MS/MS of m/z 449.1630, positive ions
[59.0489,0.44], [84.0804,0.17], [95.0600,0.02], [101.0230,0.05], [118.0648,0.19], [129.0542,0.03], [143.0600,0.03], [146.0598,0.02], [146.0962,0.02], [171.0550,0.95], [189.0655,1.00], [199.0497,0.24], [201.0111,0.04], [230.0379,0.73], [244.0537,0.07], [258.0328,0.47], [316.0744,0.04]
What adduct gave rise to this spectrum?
[M+H]+
Candidate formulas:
C24H24N4O3S (-2.7 ppm), C14H33N4O6PS2 (-4.9 ppm), C19H33ClF3O2PS (-5.0 ppm); 123 CHNOPSFCl formulas within 5 ppm
Best-fit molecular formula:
C24H24N4O3S
Which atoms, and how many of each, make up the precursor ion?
C24H25N4O3S+
Determine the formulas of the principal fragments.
316.0744 C15H14N3O3S+, 258.0328 C12H8N3O2S+, 244.0537 C12H10N3OS+, 230.0379 C11H8N3OS+, 201.0111 C10H5N2OS+, 118.0648 C8H8N+, 59.0489 C3H7O+
SMILES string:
C(Cn1c(SCC(=O)N2CCCc3ccccc32)nc2c([nH]c3ccccc32)c1=O)OC
Instrument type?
Orbitrap ID-X
Collision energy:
60% (normalized)
